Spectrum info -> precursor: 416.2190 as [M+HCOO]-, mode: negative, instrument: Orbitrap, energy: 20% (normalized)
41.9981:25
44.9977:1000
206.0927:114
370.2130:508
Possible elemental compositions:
C21H29N3O3 (-0.3 ppm), C11H27F2N9O3 (+0.8 ppm), C18H33ClF3NO (+1.4 ppm), C18H36ClF2NS (-4.6 ppm); 20 CHNOPSFCl formulas within 5 ppm
Q: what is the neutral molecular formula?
C21H29N3O3
Ion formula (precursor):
C22H30N3O5-
Neutral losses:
CH2O2 (formic acid from the adduct) to 370.2130
Any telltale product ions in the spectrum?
41.9981 = cyanate
Molecular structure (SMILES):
CC(C)OCc1ccccc1CC(=O)NC1CC(Cn2cccn2)CC1O
